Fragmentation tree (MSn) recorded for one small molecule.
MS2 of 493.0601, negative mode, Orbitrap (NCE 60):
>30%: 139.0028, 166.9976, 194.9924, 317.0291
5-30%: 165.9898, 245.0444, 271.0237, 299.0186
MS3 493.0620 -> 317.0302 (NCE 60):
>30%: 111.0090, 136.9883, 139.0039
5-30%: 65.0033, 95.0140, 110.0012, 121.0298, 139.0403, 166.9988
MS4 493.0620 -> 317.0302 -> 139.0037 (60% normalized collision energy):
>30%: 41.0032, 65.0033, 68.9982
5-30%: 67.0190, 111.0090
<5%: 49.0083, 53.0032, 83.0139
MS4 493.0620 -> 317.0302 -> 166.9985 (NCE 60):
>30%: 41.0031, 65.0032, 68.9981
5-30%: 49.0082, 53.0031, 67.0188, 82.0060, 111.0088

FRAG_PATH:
C21H17O14- -(C6H8O6)-> C15H9O8- -(C9H6O4)-> C6H3O4-
Adduct	[M-H]-
Formula	C21H18O14
Class	Phenylpropanoids and polyketides / Flavonoids
Smiles	Oc1cc(O)c(OC2OC(C(=O)O)C(O)C(O)C2O)c2oc(-c3ccc(O)c(O)c3)c(O)c(=O)c12
Name	Hibifolin
